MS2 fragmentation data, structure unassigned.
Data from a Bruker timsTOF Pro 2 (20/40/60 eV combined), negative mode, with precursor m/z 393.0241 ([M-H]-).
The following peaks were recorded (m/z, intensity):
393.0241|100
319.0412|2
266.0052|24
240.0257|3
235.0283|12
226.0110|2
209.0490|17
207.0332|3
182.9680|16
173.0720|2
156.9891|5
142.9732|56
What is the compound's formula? C18H16Cl2N2O2S. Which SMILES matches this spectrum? O=C(CSc1ccccc1Cl)Nc1cc(N2CCCC2=O)ccc1Cl.
